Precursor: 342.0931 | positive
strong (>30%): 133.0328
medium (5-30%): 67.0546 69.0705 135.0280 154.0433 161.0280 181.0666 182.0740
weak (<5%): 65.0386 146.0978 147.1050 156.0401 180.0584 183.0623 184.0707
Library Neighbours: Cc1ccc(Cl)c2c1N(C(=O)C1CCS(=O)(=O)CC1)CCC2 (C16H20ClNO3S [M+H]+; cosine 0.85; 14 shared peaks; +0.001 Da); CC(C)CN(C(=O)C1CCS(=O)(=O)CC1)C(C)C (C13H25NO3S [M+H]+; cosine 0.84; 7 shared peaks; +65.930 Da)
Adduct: [M+H]+
Neutral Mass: 341.0852
Candidate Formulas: C16H20ClNO3S (+1.7 ppm), C22H15NOS (-4.7 ppm), C10H20Cl2F3N3O2 (-7.7 ppm), C19H16FNO2S (-8.1 ppm); 84 CHNOPSFCl formulas within 10 ppm
Formula: C16H20ClNO3S
Fragments: 182.0740 C10H13ClN+; 161.0280 C6H9O3S+; 133.0328 C5H9O2S+; 69.0705 C5H9+; 67.0546 C5H7+
Smiles: Cc1cc(Cl)cc2c1N(C(=O)C1CCS(=O)(=O)CC1)CCC2
Name: 4-(6-chloro-8-methyl-1,2,3,4-tetrahydroquinoline-1-carbonyl)-1lambda6-thiane-1,1-dione
Instrument: Bruker timsTOF Pro 2
Collision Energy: 40 eV
Ccs: 174.8
